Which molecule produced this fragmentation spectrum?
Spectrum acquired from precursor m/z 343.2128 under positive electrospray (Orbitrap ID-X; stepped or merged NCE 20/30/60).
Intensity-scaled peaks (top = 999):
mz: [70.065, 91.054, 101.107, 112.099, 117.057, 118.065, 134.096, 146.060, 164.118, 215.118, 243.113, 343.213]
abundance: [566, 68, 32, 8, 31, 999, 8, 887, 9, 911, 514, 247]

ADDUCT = [M+H]+
FORMULA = C19H26N4O2
GROUPS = amide; tertiary amine; pyridine; piperazine; pyrrolidine
SMILES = CN1CCN(C(=O)C2CCCN2C(=O)C2CC2c2ccncc2)CC1
NAME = rac-1-methyl-4-{1-[(1R,2R)-2-(pyridin-4-yl)cyclopropanecarbonyl]pyrrolidine-2-carbonyl}piperazine
